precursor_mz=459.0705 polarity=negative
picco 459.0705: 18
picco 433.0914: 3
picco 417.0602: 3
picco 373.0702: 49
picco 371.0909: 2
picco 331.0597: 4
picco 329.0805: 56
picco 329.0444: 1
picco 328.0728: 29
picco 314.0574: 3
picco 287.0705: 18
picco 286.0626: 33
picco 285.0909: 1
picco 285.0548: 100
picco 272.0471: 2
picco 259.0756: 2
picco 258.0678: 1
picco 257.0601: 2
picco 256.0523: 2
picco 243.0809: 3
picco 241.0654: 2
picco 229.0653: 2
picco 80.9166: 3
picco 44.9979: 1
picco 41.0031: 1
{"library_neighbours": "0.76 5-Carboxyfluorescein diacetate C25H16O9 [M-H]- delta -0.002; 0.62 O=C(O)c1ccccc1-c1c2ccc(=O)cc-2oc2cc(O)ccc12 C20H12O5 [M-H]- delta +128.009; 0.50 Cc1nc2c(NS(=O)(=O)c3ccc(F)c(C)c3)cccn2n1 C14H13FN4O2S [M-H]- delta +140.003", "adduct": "[M-H]-", "candidate_formulas": "C22H22ClN2O3PS (+0.1 ppm), C20H10F2N10S (-0.2 ppm), C25H16O9 (-3.6 ppm), C24H17ClN4O2S (+3.7 ppm); 214 CHNOPSFCl formulas within 5 ppm", "formula": "C25H16O9", "fragments": "417.0602 C23H13O8-, 373.0702 C22H13O6-, 331.0597 C20H11O5-, 329.0805 C21H13O4-, 328.0728 C21H12O4-", "class": "Organoheterocyclic compounds > Benzopyrans > 1-benzopyrans", "groups": "carboxylic acid; ester; lactone; benzene ring", "smiles": "CC(=O)Oc1ccc2c(c1)Oc1cc(OC(C)=O)ccc1C21OC(=O)c2ccc(C(=O)O)cc21", "name": "6-Carboxyfluorescein diacetate", "instrument": "Orbitrap ID-X, MSn scans merged into one pseudo-MS2", "collision_energy": "merged NCE 20/30/40/60"}
